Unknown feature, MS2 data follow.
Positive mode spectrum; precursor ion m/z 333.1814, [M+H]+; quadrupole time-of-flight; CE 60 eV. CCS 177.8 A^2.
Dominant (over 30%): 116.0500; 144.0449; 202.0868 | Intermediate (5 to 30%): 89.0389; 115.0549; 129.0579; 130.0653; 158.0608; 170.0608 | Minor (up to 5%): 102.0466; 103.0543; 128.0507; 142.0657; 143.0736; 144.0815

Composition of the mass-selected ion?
C18H25N2O4+
Interpret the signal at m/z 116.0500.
C8H6N+
Elemental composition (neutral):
C18H24N2O4
Equivalents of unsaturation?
8
Present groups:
amide; methoxy; benzene ring; indole; morpholine
Proposed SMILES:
COCCn1cc(C(=O)N2CCOC(COC)C2)c2ccccc21
